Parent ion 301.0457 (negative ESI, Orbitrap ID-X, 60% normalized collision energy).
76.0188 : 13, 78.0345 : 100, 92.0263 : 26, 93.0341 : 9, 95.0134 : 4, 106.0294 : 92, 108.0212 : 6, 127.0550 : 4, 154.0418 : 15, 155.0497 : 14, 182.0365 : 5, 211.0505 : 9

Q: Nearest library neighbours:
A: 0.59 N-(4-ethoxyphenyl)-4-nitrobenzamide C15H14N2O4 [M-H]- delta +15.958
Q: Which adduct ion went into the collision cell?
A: [M-H]-
Q: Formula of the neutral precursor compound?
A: C14H10N2O6
Q: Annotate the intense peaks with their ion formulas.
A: 211.0505 C12H7N2O2-; 106.0294 C6H4NO-; 92.0263 C6H4O-
Q: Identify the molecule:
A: Olsalazine
Q: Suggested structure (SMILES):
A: Oc1ccc(N=Nc2ccc(O)c(C(=O)O)c2)cc1C(=O)O
